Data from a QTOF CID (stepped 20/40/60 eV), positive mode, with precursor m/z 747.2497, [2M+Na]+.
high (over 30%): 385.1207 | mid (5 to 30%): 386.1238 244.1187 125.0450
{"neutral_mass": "362.1300", "formula": "C18H22N2O4S", "precursor_ion": "C36H44N4NaO8S2+", "groups": "amide, alcohol, aniline nitrogen, sulfonamide, benzene ring", "smiles": "Cc1ccc(N(CCC(=O)NCCO)S(=O)(=O)c2ccccc2)cc1"}
